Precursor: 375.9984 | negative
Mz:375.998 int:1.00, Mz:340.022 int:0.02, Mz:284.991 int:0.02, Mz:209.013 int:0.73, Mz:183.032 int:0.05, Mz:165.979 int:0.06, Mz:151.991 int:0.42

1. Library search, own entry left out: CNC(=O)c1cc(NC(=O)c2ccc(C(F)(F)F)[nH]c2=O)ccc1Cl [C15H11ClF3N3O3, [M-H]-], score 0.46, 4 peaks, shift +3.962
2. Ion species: [M-H]-
3. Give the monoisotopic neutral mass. 377.0059
4. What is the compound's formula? C16H12ClN3O2S2
5. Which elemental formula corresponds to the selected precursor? C16H11ClN3O2S2-
6. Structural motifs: amide; benzene ring; thiophene; thiazole; aryl chloride
7. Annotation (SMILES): CNC(=O)c1ccc(Cl)c(NC(=O)c2csc(-c3cccs3)n2)c1
8. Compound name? N-[2-chloro-5-(methylcarbamoyl)phenyl]-2-(thiophen-2-yl)-1,3-thiazole-4-carboxamide
9. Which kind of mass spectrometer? Bruker timsTOF Pro 2
10. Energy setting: 20/40/60 eV combined
11. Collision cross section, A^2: 192.4
